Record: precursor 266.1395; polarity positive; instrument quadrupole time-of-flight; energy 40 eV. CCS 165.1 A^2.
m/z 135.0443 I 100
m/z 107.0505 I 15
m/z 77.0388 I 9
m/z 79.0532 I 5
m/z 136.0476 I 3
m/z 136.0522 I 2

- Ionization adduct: [M+H]+
- Candidate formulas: C14H19NO4 (+3.1 ppm), C12H21F2NOS (+3.9 ppm), C14H20ClN3 (-8.9 ppm); 14 CHNOPSFCl formulas within 10 ppm
- Molecular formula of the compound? C14H19NO4
- Fragment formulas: 135.0443 C8H7O2+, 107.0505 C7H7O+, 79.0532 C6H7+, 77.0388 C6H5+
- Structural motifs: ester, amide, phenol, benzene ring
- Write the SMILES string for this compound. Cc1ccc(C(=O)OCC(=O)NC(C)(C)C)c(O)c1
